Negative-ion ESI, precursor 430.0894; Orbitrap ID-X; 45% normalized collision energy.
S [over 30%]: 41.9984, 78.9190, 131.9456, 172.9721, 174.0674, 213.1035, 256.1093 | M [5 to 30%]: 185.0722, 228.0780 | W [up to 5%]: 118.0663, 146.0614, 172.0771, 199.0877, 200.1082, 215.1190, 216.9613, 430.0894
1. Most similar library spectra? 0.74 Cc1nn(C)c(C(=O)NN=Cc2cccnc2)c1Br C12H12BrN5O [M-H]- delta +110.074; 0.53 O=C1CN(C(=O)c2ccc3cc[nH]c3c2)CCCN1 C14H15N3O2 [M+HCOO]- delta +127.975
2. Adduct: [M-H]-
3. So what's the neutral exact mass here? 431.0957
4. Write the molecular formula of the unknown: C19H22BrN5O2
5. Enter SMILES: CC(=NNC(=O)c1c(Br)c(C)nn1C)c1cccc(NC(=O)C2CCC2)c1
